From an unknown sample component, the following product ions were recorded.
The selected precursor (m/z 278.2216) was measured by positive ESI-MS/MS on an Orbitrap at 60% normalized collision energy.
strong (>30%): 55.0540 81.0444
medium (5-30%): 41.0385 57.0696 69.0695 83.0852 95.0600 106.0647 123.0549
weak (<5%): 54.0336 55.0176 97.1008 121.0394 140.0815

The [M+H]+ assignment implies a neutral mass of 278.2216 - 1.0073 = 277.2143 Da.
5 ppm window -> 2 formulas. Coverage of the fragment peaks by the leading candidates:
C9H24FN9 +1.6 ppm, 44%
C16H27N3O -3.9 ppm, 100%
Result: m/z 123.0549 explained (C6H7N2O+, C16H27N3O); not explained (C9H24FN9).
Fragments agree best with C16H27N3O, which has 5 rings plus double bonds and a -3.9 ppm error.
Identify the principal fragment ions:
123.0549 C6H7N2O+, loss of C10H21N
106.0647 C7H8N+, loss of C9H20N2O
95.0600 C5H7N2+, loss of C11H21NO
83.0852 C6H11+, loss of C10H17N3O
81.0444 C4H5N2+, loss of C12H23NO
69.0695 C5H9+, loss of C11H19N3O
55.0540 C4H7+, loss of C12H21N3O
Substructure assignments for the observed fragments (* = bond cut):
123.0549 *C(=O)CCc1cn[nH]c1
95.0600 *CCc1cn[nH]c1
81.0444 *Cc1cn[nH]c1
Answer: 3-(1H-PYRAZOL-4-YL)-N-(3,3,5,5-TETRAMETHYLCYCLOHEXYL)PROPANAMIDE; C16H27N3O; CC1(C)CC(NC(=O)CCc2cn[nH]c2)CC(C)(C)C1
